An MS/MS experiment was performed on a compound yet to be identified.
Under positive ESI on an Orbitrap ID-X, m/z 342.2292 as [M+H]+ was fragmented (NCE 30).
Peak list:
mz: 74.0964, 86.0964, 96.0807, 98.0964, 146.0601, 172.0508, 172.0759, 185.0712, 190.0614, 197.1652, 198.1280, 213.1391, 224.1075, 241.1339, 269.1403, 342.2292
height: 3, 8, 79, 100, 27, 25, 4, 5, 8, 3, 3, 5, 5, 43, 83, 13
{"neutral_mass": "341.2216", "precursor_ion": "C19H28N5O+", "fragments": "269.1403 C15H17N4O+, 172.0508 C9H6N3O+, 98.0964 C6H12N+, 96.0807 C6H10N+, 86.0964 C5H12N+", "formula": "C19H27N5O", "rdbe": "9", "groups": "amide; tertiary amine; benzene ring; piperidine", "smiles": "CC(C)N(C)CC1CCN(C(=O)c2n[nH]nc2-c2ccccc2)CC1"}
